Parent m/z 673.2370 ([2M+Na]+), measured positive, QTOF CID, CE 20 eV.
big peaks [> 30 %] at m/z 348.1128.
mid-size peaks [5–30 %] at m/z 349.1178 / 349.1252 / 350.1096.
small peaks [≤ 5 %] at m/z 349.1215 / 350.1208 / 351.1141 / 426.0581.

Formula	C18H19N3OS
Precursor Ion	C36H38N6NaO2S2+
Rdbe	11
